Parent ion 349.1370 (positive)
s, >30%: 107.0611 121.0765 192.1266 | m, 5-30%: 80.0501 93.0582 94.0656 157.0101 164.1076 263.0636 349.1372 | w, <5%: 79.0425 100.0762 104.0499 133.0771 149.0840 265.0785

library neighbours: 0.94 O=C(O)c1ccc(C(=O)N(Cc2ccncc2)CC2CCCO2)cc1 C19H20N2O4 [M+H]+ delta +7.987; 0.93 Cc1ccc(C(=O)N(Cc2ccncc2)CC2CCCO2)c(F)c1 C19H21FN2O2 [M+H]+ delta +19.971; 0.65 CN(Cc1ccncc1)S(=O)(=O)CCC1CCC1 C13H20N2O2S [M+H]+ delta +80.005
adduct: [M+H]+
formula: C18H18F2N2O3
precursor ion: C18H19F2N2O3+
smiles: Fc1cc(C(=O)N(Cc2ccncc2)CC2CCCO2)cc(F)c1O
instrument: Bruker timsTOF Pro 2
collision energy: 40 eV
ccs: 184.2
